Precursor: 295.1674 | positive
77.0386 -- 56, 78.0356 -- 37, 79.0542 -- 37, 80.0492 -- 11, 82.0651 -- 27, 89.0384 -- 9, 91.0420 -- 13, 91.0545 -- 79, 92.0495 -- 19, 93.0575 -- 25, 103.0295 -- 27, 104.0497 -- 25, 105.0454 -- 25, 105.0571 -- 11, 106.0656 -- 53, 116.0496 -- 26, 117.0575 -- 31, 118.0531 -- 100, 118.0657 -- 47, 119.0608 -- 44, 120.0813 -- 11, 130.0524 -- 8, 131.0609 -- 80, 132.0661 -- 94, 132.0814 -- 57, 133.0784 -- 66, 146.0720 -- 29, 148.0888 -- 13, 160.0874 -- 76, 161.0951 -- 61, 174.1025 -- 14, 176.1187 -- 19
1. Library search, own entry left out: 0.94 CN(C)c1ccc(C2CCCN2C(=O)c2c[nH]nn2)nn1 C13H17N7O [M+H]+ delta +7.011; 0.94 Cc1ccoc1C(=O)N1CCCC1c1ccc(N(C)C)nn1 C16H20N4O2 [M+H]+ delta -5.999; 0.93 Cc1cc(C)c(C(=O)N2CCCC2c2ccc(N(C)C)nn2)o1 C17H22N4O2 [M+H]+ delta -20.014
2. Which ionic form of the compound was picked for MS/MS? [M+H]+
3. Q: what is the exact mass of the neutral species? 294.1593
4. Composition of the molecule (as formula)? C16H18N6
5. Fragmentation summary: 160.0874 C9H10N3+, 131.0609 C8H7N2+, 118.0531 C7H6N2+
6. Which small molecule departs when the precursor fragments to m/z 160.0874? C7H9N3
7. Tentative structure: CN(C)c1ccc(C2CCCN2c2ncccc2C#N)nn1
8. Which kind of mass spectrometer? Bruker timsTOF Pro 2
9. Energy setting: 60 eV
10. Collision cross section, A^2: 169.9
